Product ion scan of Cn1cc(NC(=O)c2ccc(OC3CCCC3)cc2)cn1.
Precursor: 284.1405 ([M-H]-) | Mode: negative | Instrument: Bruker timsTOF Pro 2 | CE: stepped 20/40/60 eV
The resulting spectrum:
- <5%: 186.055
- 5-30%: 131.037 [C8H5NO-]; 214.063 [C11H8N3O2-]; 215.071 [C11H9N3O2-]
- >30%: 92.028; 284.140 [C16H18N3O2-]
CCS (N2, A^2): 180.6
